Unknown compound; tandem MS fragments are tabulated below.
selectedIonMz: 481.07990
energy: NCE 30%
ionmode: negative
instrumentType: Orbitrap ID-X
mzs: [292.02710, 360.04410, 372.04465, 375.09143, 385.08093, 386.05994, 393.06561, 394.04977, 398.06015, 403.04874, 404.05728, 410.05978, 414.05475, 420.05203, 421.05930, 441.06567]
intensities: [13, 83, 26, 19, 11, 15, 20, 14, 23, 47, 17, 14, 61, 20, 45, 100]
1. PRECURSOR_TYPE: [M-H]-
2. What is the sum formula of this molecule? C23H14ClF3N6O
3. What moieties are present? benzene ring, pyridine, pyrimidine, trifluoromethyl, aryl chloride
4. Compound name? Seletalisib
5. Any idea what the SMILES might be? [O-][n+]1cccc(-c2nc3c(Cl)cccc3cc2C(Nc2ncnc3cccnc23)C(F)(F)F)c1
